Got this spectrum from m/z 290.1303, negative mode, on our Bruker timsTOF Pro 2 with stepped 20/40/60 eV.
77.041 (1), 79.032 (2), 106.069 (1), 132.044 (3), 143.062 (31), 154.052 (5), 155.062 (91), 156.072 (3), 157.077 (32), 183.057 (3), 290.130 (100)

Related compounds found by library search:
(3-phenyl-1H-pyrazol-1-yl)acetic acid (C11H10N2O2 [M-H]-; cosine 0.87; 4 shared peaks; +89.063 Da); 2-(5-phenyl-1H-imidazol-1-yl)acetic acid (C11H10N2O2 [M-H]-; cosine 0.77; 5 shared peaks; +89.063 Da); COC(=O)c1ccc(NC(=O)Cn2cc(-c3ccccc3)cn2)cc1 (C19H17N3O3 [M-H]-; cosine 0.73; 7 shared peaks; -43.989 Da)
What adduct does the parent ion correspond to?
[M-H]-
Candidate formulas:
C10H19ClFN7 (+0.4 ppm), C18H17N3O (+1.4 ppm), C16H22NO2P (-4.3 ppm), C8H18FN9S (-4.9 ppm); 20 CHNOPSFCl formulas within 10 ppm
Give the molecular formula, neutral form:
C18H17N3O
Peak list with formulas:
157.077 C10H9N2-, 155.062 C10H7N2-, 143.062 C9H7N2-
SMILES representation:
Cc1ccccc1NC(=O)Cn1cc(-c2ccccc2)cn1
